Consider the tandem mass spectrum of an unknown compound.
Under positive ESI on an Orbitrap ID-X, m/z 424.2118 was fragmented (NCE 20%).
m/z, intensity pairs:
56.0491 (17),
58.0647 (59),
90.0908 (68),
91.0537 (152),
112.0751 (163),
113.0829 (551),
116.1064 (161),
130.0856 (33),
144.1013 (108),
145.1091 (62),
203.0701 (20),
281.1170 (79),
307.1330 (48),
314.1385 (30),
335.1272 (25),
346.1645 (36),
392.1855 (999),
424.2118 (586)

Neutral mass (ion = [M+H]+): 424.2118 - 1.0073 = 423.2045 Da.
Candidates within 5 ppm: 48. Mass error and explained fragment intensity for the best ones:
C25H29NO5 -0.1 ppm, 100%
C18H29N7O3S -1.7 ppm, 100%
C22H30FNO6 -2.8 ppm, 100%
Coverage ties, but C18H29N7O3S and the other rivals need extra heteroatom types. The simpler C25H29NO5 is right (-0.1 ppm; RDBE 12).
Interpretation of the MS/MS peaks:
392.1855 C24H26NO4+, loss of methanol (CH4O)
116.1064 C6H14NO+, loss of C19H16O4
113.0829 C6H11NO+, loss of C19H19O4
112.0751 C6H10NO+, loss of C19H20O4
91.0537 C7H7+, loss of C18H23NO5; benzyl/tropylium
Hit: 2-[(3-benzyl-4,7-dimethyl-2-oxo-2H-chromen-5-yl)oxy]-N-(3-methoxypropyl)propanamide, C25H29NO5, Cc1cc(OC(C)C(=O)NCCCOC)c2c(C)c(Cc3ccccc3)c(=O)oc2c1
